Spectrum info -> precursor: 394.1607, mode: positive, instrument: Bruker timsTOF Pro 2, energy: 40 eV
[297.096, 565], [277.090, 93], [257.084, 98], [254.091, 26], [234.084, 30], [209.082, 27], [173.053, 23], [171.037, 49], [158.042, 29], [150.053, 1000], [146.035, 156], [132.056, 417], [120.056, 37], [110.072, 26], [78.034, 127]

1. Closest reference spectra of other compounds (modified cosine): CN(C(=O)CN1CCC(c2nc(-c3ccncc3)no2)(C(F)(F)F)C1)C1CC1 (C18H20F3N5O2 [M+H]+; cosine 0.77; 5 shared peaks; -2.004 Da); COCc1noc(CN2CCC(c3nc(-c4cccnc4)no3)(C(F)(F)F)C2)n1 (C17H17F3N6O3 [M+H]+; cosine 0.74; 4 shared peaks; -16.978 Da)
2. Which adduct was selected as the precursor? [M+H]+
3. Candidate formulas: C14H28ClN7S2 (-0.5 ppm), C17H18F3N7O (+2.4 ppm), C14H22F3N7OS (-6.2 ppm), C21H25ClFNO3 (+6.9 ppm), C18H23F4NO4 (-7.4 ppm); 114 CHNOPSFCl formulas within 10 ppm
4. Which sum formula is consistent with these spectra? C17H18F3N7O
5. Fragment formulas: 297.096 C13H12F3N4O+; 257.084 C13H10FN4O+; 150.053 C6H7F3N+; 146.035 C7H4N3O+; 132.056 C7H6N3+
6. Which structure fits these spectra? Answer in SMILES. CCn1ncnc1CN1CCC(c2nc(-c3ccccn3)no2)(C(F)(F)F)C1
